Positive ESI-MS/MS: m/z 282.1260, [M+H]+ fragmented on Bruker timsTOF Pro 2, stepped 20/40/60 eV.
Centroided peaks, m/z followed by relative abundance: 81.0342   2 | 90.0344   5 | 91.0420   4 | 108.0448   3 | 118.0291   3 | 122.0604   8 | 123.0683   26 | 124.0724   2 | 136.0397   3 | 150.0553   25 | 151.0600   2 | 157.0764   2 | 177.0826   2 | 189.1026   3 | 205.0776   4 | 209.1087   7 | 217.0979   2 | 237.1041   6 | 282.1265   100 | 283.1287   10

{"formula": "C13H16FN3O3", "smiles": "COc1cc(C(=O)N2CC(F)CC2C(N)=O)cc(C)n1"}
